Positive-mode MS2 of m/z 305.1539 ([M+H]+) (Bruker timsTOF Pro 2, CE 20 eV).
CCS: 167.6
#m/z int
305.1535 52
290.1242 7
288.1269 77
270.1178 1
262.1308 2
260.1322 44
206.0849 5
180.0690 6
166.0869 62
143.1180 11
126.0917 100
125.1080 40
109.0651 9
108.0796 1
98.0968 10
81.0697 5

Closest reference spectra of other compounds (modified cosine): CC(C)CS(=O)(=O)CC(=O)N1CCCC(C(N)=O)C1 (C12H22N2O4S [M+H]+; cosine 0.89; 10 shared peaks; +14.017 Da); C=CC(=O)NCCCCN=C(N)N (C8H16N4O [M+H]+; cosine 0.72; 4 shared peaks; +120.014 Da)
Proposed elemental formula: C13H24N2O4S
In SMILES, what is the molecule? CC(C)CS(=O)(=O)CC(=O)N1CC(C(N)=O)CCC1C
Q: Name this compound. 6-methyl-1-[2-(2-methylpropanesulfonyl)acetyl]piperidine-3-carboxamide
